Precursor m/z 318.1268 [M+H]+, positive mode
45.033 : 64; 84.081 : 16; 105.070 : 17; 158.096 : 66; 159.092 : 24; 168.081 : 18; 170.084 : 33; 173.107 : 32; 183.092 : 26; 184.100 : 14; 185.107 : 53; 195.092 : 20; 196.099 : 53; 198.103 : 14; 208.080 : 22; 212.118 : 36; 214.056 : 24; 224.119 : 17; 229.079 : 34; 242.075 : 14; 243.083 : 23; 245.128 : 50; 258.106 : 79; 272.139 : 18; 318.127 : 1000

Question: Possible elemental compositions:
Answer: C16H19N3O2S (-0.9 ppm), C11H22F2NO5P (-2.7 ppm), C10H22Cl2FN5O (+3.1 ppm), C17H20NO3P (+4.6 ppm); 24 CHNOPSFCl formulas within 5 ppm
Question: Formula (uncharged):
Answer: C16H19N3O2S
Question: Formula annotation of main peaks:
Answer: 258.106 C14H16N3S+, 212.118 C13H14N3+, 196.099 C13H12N2+, 185.107 C12H13N2+, 45.033 C2H5O+
Question: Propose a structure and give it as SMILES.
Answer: COCC(=O)Nc1c2c(nn1-c1ccc(C)cc1C)CSC2
Question: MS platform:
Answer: Orbitrap ID-X, MSn scans merged into one pseudo-MS2
Question: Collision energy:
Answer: merged NCE 15/20/40/45/60
